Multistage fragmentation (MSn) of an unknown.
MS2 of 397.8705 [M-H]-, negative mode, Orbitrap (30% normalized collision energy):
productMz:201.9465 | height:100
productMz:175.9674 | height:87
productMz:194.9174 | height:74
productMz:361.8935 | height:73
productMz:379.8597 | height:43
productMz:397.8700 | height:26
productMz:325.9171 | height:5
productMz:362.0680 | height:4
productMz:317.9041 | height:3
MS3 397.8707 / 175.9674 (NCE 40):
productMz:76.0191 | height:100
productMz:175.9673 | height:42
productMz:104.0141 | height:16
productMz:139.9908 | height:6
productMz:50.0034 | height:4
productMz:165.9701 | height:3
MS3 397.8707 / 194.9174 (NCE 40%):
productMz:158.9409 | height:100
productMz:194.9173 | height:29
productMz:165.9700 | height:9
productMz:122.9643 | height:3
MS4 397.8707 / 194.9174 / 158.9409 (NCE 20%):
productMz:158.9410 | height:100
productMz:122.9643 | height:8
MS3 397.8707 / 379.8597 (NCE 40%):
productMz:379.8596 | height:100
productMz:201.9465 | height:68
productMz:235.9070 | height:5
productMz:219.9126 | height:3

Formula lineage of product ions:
C13H5Cl5NO3-, minus C7HCl3O2 gives C6H4Cl2NO-
C13H5Cl5NO3-, minus C7H3Cl2NO2 gives C6H2Cl3O-, minus ClH gives C6HCl2O-
C13H5Cl5NO3-, minus H2O gives C13H3Cl5NO2-
{"formula": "C13H6Cl5NO3", "smiles": "c1(O)c(Cl)cc(Cl)cc1NC(=O)c1c(O)c(Cl)cc(Cl)c1Cl", "name": "Oxyclozanide"}
